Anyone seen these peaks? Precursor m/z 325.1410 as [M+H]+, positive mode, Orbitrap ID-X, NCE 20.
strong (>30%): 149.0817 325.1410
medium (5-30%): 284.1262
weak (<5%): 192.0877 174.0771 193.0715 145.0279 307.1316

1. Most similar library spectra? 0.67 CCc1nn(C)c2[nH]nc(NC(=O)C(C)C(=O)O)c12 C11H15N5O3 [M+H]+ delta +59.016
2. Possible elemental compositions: C8H18ClFN10O (-0.1 ppm), C14H25ClO6 (-0.7 ppm), C16H16N6O2 (+0.8 ppm), C10H21ClF4N4O (-0.9 ppm), C12H21FN2O7 (+1.4 ppm); 28 CHNOPSFCl formulas within 5 ppm
3. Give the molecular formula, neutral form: C16H16N6O2
4. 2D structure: c1(C)cc(C)nc2nc(C(=O)NN=Cc3cccc(OC)c3)nn12
